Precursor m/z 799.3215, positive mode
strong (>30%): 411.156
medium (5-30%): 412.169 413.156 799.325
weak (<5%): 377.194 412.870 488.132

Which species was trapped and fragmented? [2M+Na]+. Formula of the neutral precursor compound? C20H25ClN4O2. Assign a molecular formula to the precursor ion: C40H50Cl2N8NaO4+. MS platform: Bruker timsTOF Pro 2. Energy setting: 20 eV. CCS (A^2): 279.3.
